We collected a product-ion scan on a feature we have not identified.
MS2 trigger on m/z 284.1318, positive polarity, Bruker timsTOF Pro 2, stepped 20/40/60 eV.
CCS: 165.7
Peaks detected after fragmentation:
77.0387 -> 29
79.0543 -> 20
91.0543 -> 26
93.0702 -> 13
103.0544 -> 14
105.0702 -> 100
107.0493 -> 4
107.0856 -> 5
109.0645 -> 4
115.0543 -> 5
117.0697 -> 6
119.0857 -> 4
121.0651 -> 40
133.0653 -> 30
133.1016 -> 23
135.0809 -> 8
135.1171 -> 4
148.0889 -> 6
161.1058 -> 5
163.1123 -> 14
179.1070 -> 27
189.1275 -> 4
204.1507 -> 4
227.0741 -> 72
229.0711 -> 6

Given [M+H]+, one obtains M = 284.1318 - 1.0073 = 283.1245 Da.
Exam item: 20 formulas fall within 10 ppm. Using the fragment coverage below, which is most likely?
C12H15F2N5O +0.2 ppm, 91%
C14H21NO3S +1.1 ppm, 98%
C14H19ClFN3 -2.2 ppm, 89%
C14H18FNO4 +9.0 ppm, 82%
C14H21NO3S (+1.1 ppm, RDBE 5) gives the best fit to the product ions.
Peak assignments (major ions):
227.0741 C11H15O3S+, loss of C3H7N
163.1123 C11H15O+, loss of C3H7NO2S
133.1016 C10H13+, loss of C4H9NO3S
121.0651 C8H9O+, loss of C6H13NO2S
105.0702 C8H9+, loss of C6H13NO3S
91.0543 C7H7+, loss of C7H15NO3S; benzyl/tropylium
77.0387 C6H5+, loss of C8H17NO3S; phenyl
Assigned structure C=CCNS(=O)(=O)c1cc(C(C)C)c(C)cc1OC; molecular formula C14H21NO3S.
